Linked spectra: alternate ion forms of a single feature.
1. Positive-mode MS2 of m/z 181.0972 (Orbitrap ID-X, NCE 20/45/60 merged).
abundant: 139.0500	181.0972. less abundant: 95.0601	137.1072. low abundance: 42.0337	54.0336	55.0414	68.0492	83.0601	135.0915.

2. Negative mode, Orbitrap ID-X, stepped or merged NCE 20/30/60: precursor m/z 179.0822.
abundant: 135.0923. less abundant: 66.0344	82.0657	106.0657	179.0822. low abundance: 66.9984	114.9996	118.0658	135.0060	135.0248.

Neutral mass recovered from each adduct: 180.0899 from 181.0972 as [M+H]+, 180.0895 from 179.0822 as [M-H]-.
From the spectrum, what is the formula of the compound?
C9H12N2O2
Top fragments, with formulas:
from the [M+H]+ precursor, 139.0500 C6H7N2O2+, 137.1072 C8H13N2+, 95.0601 C5H7N2+
Report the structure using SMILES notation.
Cn1nc2c(c1C(=O)O)CCCC2
